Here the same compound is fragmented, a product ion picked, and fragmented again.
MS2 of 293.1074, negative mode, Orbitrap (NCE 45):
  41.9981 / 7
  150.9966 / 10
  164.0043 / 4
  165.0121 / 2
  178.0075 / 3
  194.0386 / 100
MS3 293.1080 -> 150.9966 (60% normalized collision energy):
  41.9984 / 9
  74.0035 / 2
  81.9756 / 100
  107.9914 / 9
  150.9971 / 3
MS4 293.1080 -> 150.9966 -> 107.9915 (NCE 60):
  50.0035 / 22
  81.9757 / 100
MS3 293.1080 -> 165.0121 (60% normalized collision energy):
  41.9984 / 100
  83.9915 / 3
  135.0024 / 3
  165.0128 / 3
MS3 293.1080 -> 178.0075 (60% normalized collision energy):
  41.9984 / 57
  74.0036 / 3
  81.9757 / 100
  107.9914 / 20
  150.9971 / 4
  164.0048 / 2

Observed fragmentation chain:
C13H17N4O2S- -(C7H14N2O)-> C6H3N2OS- -(CHNO)-> C5H2NS-
C13H17N4O2S- -(C6H12N2O)-> C7H5N2OS-
C13H17N4O2S- -(C6H13NO)-> C7H4N3OS-
{"adduct": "[M-H]-", "formula": "C13H18N4O2S", "smiles": "CCCC(N)C(=O)N(C)Cc1nc(=O)c2sccc2[nH]1"}
